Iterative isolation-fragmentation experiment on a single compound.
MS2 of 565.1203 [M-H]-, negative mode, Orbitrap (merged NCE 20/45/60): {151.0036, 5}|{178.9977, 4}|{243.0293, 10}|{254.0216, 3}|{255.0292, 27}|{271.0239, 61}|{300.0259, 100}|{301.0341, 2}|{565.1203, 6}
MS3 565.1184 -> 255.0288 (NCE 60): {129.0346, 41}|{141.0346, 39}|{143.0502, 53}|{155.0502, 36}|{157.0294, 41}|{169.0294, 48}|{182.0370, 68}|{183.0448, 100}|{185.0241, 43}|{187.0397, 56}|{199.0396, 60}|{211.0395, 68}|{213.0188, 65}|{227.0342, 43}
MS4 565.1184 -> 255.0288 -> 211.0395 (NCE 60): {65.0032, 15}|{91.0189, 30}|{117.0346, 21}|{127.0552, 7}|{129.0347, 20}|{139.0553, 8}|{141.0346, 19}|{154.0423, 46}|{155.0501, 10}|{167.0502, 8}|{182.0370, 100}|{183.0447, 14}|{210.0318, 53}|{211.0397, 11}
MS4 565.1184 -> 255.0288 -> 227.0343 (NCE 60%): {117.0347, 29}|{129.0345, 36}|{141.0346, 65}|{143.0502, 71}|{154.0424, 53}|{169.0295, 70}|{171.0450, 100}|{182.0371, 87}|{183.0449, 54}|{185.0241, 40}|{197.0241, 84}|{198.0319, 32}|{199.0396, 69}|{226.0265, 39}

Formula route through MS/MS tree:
C25H25O15- -(C11H18O10)-> C14H7O5- -(CO2)-> C13H7O3-
C25H25O15- -(C11H18O10)-> C14H7O5- -(CO)-> C13H7O4-
FORMULA: C25H26O15
CLASS: Flavonoids / Flavonoid glycosides
NP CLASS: Shikimates and Phenylpropanoids > Flavonoids
SMILES: O=c1c(OC2OC(CO)C(O)C2OC2OCC(O)C(O)C2O)c(-c2ccc(O)c(O)c2)oc2cc(O)cc(O)c12
NAME: Quercetin 3-xylosyl-(1->2)-alpha-L-arabinofuranoside
